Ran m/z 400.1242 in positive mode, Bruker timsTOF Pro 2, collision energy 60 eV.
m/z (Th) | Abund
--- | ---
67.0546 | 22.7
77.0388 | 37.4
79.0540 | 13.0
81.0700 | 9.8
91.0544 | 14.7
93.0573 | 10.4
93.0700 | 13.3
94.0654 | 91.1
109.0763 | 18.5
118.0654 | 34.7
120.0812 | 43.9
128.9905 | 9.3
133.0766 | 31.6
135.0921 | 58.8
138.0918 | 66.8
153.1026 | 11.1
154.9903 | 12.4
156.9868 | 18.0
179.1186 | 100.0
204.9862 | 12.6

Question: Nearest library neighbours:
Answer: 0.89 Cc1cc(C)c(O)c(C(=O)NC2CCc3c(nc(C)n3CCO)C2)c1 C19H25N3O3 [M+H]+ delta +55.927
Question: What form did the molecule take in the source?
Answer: [M+H]+
Question: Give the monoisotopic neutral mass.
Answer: 399.1161
Question: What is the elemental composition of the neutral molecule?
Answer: C18H20ClF2N3O3
Question: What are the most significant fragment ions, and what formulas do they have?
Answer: 204.9862 C8H4ClF2O2+, 138.0918 C8H12NO+, 135.0921 C8H11N2+, 133.0766 C8H9N2+, 120.0812 C8H10N+, 118.0654 C8H8N+, 109.0763 C6H9N2+, 77.0388 C6H5+
Question: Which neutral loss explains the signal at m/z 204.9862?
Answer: C10H17N3O
Question: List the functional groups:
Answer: amide, alcohol, benzene ring, imidazole, aryl chloride
Question: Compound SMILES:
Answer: Cc1nc2c(n1CCO)CCC(NC(=O)c1cc(Cl)ccc1OC(F)F)C2
